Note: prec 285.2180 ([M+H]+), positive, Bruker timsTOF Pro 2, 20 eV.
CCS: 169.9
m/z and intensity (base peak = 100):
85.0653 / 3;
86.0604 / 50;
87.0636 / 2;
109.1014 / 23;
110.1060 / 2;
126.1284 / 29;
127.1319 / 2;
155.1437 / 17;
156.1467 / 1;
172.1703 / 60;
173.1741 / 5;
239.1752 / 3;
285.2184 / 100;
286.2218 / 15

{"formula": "C15H28N2O3", "smiles": "CCOC1CC(NC(=O)C2COCCN2)C1(CC)CC"}
